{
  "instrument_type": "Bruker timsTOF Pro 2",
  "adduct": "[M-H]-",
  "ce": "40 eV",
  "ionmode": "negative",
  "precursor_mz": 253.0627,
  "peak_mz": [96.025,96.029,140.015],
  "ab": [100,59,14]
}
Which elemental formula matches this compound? C11H11FN2O4. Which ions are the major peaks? 96.025 C5H3FN-. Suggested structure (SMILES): O=C(O)C1COCCN1C(=O)c1cncc(F)c1.
